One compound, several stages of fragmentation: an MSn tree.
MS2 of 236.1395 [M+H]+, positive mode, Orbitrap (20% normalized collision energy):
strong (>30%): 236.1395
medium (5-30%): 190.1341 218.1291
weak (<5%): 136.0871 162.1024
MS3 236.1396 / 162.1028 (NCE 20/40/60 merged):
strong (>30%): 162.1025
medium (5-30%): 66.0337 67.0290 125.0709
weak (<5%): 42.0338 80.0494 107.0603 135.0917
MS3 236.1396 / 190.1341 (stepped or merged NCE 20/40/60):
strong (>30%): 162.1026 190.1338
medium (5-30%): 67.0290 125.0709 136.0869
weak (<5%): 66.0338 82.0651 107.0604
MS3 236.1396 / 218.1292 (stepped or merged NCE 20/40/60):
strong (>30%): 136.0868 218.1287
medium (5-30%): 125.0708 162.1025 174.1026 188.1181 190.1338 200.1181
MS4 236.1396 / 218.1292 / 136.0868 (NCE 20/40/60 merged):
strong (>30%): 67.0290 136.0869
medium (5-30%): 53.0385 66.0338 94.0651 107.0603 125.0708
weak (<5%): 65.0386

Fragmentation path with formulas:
C12H18N3O2+, minus C3H6O2 gives C9H12N3+
C12H18N3O2+, minus CH2O2 gives C11H16N3+
C12H18N3O2+, minus H2O gives C12H16N3O+, minus C5H6O gives C7H10N3+
FORMULA: C12H17N3O2
SMILES: Cc1cc(C)nc(N2CCC(C(=O)O)CC2)n1
NAME: 1-(4,6-dimethylpyrimidin-2-yl)piperidine-4-carboxylic acid
